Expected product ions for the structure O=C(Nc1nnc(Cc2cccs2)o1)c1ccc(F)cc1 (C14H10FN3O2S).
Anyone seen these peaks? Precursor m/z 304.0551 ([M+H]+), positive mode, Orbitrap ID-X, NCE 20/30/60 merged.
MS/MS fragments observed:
strong (>30%): 123.0236
medium (5-30%): 113.0394 123.0344 304.0551
